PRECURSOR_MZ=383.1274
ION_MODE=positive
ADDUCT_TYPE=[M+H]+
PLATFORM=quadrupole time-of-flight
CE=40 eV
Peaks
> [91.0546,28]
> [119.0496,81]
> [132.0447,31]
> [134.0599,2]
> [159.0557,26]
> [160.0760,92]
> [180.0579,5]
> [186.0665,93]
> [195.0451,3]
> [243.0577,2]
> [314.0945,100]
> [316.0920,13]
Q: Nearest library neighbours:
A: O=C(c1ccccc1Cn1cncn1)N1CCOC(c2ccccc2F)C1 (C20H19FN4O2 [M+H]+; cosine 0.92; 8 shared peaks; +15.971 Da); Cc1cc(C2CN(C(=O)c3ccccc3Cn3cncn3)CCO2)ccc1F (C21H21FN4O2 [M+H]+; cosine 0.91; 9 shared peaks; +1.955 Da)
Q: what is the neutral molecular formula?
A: C20H19ClN4O2
Q: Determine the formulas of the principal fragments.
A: 314.0945 C18H17ClNO2+; 186.0665 C10H8N3O+; 160.0760 C10H10NO+
Q: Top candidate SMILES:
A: O=C(c1ccccc1Cn1cncn1)N1CCOC(c2cccc(Cl)c2)C1
